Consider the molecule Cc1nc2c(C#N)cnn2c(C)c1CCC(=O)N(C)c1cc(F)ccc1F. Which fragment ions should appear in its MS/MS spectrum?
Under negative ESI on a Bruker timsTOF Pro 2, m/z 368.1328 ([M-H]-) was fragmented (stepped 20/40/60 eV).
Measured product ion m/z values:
- 90.0093 4
- 107.0370 3
- 113.0208 3
- 131.0359 3
- 142.0474 26
- 171.0678 8
- 183.0671 6
- 209.0481 2
- 223.0627 18
- 225.0783 100
- 348.1247 3
